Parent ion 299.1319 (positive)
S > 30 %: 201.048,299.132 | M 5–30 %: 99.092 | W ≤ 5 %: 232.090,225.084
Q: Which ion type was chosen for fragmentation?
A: [M+H]+
Q: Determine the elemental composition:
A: C13H16F2N4O2
Q: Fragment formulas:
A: 201.048 C8H7F2N2O2+, 99.092 C5H11N2+
Q: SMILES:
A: CC(CC#N)N(C)C(=O)Nc1cccc(OCC(F)F)n1
Q: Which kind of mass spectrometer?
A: Bruker timsTOF Pro 2
Q: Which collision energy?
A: 20 eV
Q: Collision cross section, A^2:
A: 168.4
